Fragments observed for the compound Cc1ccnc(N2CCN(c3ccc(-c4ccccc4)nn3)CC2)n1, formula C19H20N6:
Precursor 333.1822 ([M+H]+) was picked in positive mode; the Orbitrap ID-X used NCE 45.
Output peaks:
S, > 30 % at m/z 198.1024 [C12H12N3+] 136.0868 [C7H10N3+].
M, 5–30 % at m/z 333.1821 [C19H21N6+] 224.1183 [C14H14N3+] 162.1025 [C9H12N3+].
